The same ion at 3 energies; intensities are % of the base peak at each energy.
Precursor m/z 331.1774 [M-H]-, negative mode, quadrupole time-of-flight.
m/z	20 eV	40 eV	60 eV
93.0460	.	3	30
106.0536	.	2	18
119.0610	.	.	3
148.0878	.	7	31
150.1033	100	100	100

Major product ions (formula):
150.1033 C8H12N3-, 148.0878 C8H10N3-, 106.0536 C6H6N2-, 93.0460 C5H5N2-
Best-fit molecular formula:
C17H24N4O3
Compound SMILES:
COCC(NC(=O)N1CCC(c2c[nH]cn2)CC1)c1ccc(C)o1
